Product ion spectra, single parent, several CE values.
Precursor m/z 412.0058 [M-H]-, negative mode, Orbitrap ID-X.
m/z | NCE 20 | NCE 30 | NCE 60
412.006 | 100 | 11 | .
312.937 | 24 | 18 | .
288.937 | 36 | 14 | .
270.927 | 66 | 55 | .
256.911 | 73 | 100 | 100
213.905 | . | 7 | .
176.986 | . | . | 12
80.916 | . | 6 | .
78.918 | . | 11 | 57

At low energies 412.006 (C16H16BrClN3O3-) dominates the spectrum; 256.911 (C8H3BrClN2O-) does so at high energies.
- Molecular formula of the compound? C16H17BrClN3O3
- What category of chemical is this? Diazanaphthalenes / Benzodiazines
- Which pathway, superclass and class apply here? Alkaloids; Anthranilic acid alkaloids; Quinazoline alkaloids
- Identity: Halofuginone
- Output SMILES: O=C(CC1NCCCC1O)Cn1cnc2cc(Br)c(Cl)cc2c1=O
- Known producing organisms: Hydrangea febrifuga
